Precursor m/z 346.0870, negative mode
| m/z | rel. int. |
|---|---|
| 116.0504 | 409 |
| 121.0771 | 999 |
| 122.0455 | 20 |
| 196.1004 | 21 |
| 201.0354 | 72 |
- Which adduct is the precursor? [M-H]-
- Write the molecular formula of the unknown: C16H17N3O4S
- What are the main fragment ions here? 121.0771 C7H9N2-; 116.0504 C8H6N-
- How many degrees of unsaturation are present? 10
- Translate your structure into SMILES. Cn1nc(C2CC2)cc1S(=O)(=O)N1c2ccccc2CC1C(=O)O
- Structure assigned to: 1-[(3-cyclopropyl-1-methyl-1H-pyrazol-5-yl)sulfonyl]-2,3-dihydro-1H-indole-2-carboxylic acid
- Instrument: Bruker timsTOF Pro 2
- CE: 60 eV
- CCS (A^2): 191.9
